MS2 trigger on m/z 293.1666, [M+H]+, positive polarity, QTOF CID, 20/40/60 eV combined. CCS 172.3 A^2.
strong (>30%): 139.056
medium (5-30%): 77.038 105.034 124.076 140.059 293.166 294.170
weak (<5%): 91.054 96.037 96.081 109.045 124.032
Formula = C16H21FN2O2
Name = rac-(1R,5R,6R)-N-[(3-fluoro-4-methoxyphenyl)methyl]-N-methyl-3-azabicyclo[3.2.0]heptane-6-carboxamide
Smiles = O(C)c1ccc(CN(C)C(=O)C2CC3CNCC32)cc1F
